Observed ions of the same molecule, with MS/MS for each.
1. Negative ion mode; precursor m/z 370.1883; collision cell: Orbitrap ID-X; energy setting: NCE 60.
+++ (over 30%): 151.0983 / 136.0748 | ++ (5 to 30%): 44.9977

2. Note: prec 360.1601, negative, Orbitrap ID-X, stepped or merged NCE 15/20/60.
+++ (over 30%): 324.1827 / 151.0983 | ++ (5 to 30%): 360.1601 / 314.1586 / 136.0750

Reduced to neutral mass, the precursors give 325.1901 from 370.1883 as [M+HCOO]-, 325.1907 from 360.1601 as [M+Cl]-.
{"formula": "C18H23N5O", "fragments": "from the [M+Cl]- precursor, 324.1827 C18H22N5O-; 151.0983 C7H11N4-; 136.0750 C6H8N4-", "smiles": "Cc1cc(NC(=O)NC2Cc3ccccc3C2C)c(N(C)C)nn1", "name": "rac-1-[3-(dimethylamino)-6-methylpyridazin-4-yl]-3-[(1R,2S)-1-methyl-2,3-dihydro-1H-inden-2-yl]urea"}
